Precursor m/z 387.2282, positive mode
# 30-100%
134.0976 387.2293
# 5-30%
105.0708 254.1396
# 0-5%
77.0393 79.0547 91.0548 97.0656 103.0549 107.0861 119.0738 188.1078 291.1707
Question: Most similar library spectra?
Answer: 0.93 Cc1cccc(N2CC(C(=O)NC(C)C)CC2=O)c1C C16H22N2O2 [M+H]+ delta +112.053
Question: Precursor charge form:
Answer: [M+H]+
Question: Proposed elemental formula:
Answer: C22H30N2O4
Question: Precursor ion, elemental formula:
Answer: C22H31N2O4+
Question: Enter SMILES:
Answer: c1ccc(C)c(C)c1N1CC(C(=O)N2CC(C)OC3(CCOC3C)C2)CC1=O
Question: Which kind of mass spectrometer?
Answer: Bruker timsTOF Pro 2
Question: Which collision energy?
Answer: stepped 20/40/60 eV
Question: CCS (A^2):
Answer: 200.6
